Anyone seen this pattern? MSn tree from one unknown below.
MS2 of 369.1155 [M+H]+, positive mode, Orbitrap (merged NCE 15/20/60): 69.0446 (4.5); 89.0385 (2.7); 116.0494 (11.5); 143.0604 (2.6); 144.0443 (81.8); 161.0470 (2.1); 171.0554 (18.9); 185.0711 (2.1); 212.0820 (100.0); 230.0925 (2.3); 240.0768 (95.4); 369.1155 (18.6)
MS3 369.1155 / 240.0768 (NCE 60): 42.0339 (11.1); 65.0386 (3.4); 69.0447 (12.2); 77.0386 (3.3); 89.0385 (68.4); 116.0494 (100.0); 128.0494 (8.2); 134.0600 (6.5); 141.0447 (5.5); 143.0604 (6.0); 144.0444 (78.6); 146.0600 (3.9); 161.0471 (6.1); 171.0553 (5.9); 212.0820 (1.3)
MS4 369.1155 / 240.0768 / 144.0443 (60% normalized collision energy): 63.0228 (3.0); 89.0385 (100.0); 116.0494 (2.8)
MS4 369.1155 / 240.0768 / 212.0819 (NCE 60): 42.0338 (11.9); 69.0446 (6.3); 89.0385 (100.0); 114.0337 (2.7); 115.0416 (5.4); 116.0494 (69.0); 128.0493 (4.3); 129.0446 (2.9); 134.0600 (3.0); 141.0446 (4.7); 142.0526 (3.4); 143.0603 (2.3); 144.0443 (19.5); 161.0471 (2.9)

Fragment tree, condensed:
C19H15F2N4O2+, minus C6H5F2N gives C13H10N3O2+, minus CO gives C12H10N3O+
Molecular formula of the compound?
C19H14F2N4O2
Suggested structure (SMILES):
Cc1nnc(-c2cc3ccccc3n2CC(=O)Nc2ccc(F)cc2F)o1
